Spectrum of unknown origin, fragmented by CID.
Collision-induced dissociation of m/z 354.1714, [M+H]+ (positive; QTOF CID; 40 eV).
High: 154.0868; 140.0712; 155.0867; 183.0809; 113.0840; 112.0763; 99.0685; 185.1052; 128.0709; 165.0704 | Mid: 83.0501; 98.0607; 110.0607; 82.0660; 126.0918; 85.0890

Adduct [M+H]+ -> M = 354.1714 - 1.0073 = 353.1641 Da
Candidate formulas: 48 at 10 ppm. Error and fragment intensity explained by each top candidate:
C11H24FN7O3S -1.2 ppm, 100%
C12H25FN5O4P +3.7 ppm, 100%
C21H23NO4 +4.0 ppm, 100%
C11H21F2N7O4 +5.1 ppm, 100%
Tie-break: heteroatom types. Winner C21H23NO4 (+4.0 ppm, RDBE 11); runner-up C11H21F2N7O4 needs more element kinds.
Interpreting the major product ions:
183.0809 C13H11O+, loss of C8H13NO3
155.0867 C12H11+, loss of C9H13NO4
154.0868 C8H12NO2+, loss of C13H12O2
140.0712 C7H10NO2+, loss of C14H14O2
113.0840 C6H11NO+, loss of C15H13O3
112.0763 C6H10NO+, loss of C15H14O3
99.0685 C5H9NO+, loss of C16H15O3
Bond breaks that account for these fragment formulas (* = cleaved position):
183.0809 *COc1ccccc1-c1ccccc1
155.0867 *c1ccccc1-c1ccccc1
140.0712 *N1CCOCC12CCOC2
Pretty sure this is 2-{[1,1'-biphenyl]-2-yloxy}-1-{2,9-dioxa-6-azaspiro[4.5]decan-6-yl}ethan-1-one, C21H23NO4, SMILES C1OCCN(C(=O)COc2ccccc2-c2ccccc2)C12CCOC2.
Note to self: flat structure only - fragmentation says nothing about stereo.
